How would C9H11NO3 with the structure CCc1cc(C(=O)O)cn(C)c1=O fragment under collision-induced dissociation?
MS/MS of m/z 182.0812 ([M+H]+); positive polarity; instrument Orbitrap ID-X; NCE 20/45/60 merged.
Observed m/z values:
#peak_mz,Rel. Int.,Annotation
65.0383,26,
93.0571,35,C6H7N+
94.0649,119,C6H8N+
110.0599,35,C6H8NO+
122.0599,49,C7H8NO+
138.0548,138,C7H8NO2+
139.0626,53,C7H9NO2+
154.0861,31,C8H12NO2+
166.0498,148,C8H8NO3+
167.0576,122,C8H9NO3+
180.0656,85,
182.0810,1000,C9H12NO3+
